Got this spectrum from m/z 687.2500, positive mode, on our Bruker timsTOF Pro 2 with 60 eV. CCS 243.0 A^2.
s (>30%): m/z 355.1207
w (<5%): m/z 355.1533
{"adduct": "[2M+Na]+", "neutral_mass": "332.1307", "formula": "C16H20N4O2S"}
